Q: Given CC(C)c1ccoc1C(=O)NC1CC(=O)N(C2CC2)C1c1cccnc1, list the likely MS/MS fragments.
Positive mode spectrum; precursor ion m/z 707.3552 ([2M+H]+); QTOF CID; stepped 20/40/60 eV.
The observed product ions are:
158.097 0.03 | 173.109 0.03 | 201.102 0.31 | 354.181 1.00
CCS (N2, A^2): 267.1
